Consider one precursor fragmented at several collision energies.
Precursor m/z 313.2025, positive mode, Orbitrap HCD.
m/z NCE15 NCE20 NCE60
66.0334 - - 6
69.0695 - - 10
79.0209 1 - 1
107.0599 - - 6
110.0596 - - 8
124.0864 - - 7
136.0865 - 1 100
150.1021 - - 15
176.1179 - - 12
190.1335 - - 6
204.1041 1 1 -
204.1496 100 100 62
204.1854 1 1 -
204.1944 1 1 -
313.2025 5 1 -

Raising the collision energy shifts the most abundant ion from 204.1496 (C12H18N3+) to 136.0865 (C7H10N3+).
ADDUCT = [M+H]+
FRAGMENTS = 204.1496 C12H18N3+; 176.1179 C10H14N3+; 150.1021 C8H12N3+; 136.0865 C7H10N3+
FORMULA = C18H24N4O
SMILES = c1c(OCC2CCN(c3ncnc(C)c3C)CC2)ccnc1C
